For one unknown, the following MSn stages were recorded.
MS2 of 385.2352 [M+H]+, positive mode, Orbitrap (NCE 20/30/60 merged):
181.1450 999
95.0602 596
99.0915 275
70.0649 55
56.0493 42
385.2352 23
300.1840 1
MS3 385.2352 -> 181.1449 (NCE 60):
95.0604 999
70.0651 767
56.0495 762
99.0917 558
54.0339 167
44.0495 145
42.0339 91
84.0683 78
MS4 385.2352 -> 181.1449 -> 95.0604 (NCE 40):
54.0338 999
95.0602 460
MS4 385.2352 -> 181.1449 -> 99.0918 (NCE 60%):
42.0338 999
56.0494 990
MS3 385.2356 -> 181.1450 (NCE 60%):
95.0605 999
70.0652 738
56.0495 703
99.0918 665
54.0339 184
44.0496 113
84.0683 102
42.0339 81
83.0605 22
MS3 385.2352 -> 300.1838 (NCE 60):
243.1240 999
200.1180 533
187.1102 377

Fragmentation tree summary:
C20H29N6O2+ -(C11H12N2O2)-> C9H17N4+ -(C4H10N2)-> C5H7N2+
C20H29N6O2+ -(C11H12N2O2)-> C9H17N4+ -(C4H6N2)-> C5H11N2+
C20H29N6O2+ -(C4H7NO)-> C16H22N5O+
Q: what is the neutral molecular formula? C20H28N6O2
SMILES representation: CC(C)C(=O)Nc1ccc(NC(=O)N2CCN(Cc3nccn3C)CC2)cc1
